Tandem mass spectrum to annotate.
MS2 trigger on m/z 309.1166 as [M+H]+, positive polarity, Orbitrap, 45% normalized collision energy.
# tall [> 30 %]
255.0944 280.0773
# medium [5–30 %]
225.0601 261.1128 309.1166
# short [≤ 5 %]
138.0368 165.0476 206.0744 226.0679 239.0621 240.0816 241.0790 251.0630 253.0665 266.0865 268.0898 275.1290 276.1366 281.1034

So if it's [M+H]+, the molecule itself is 309.1166 - 1.0073 = 308.1093 Da.
Formula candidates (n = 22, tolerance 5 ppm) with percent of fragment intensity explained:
C9H17F5N4S -0.3 ppm, 88%
C17H16N4S -0.8 ppm, 95%
C9H20N6O2S2 +1.3 ppm, 94%
Rather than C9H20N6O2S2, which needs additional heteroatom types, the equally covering C17H16N4S is selected (-0.8 ppm, RDBE 12).
Main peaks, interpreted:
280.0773 C15H12N4S+, loss of C2H5
226.0679 C14H12NS+, loss of C3H5N3
225.0601 C14H11NS+, loss of C3H6N3
206.0744 C10H12N3S+, loss of C7H5N
138.0368 C7H8NS+, loss of C10H9N3
Record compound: Deschloroetizolam [C17H16N4S] CCc1cc2c(s1)-n1c(C)nnc1CN=C2c1ccccc1
